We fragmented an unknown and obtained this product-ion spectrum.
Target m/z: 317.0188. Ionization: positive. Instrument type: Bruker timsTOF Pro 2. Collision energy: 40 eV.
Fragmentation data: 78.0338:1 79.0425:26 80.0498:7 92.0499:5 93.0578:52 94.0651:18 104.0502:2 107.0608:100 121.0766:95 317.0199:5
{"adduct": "[M+H]+", "formula": "C12H13ClN2O2S2", "smiles": "Cc1cc(S(=O)(=O)N(C)Cc2cccnc2)sc1Cl"}
